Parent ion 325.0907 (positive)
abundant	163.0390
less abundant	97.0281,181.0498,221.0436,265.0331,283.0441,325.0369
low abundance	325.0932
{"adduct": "[M+NH4]+", "formula": "C9H14N3O7P", "precursor_ion": "C9H18N4O7P+", "class": "Pyrimidine nucleotides", "smiles": "Nc1ccn(C2CC(O)C(COP(=O)(O)O)O2)c(=O)n1", "name": "[(2R,3S,5R)-3-hydroxy-5-(2-hydroxy-4-iminopyrimidin-1-yl)oxolan-2-yl]methyl dihydrogen phosphate", "main_family": "Enterobacteriaceae", "instrument": "Orbitrap ID-X", "collision_energy": "20% (normalized)"}
